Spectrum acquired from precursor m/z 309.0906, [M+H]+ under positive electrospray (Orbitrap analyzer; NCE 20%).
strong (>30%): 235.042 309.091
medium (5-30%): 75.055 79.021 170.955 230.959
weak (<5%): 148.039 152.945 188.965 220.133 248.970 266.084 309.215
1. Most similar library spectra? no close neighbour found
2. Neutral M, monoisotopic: 308.0831
3. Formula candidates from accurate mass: C14H22ClFS2 (-0.7 ppm), C14H16N2O4S (+0.8 ppm), C13H18ClFO5 (+2.1 ppm), C10H20F3O3PS (+3.4 ppm); 34 CHNOPSFCl formulas within 5 ppm
4. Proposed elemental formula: C14H16N2O4S
5. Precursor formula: C14H17N2O4S+
6. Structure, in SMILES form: N1(C)C(=O)NC2c3ccccc3OC13CCCS(=O)(=O)C23
